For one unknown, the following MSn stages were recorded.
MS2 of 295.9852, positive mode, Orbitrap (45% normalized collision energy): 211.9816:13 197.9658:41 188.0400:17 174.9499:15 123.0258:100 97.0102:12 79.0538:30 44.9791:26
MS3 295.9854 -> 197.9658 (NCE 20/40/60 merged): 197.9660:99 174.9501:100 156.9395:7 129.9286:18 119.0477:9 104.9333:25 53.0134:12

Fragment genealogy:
C11H11BrN3S+ -(C5H6S)-> C6H5BrN3+
adduct	[M+H-H2O]+
formula	C11H12BrN3OS
smiles	CC(O)(CNc1ncc(Br)cn1)c1cccs1
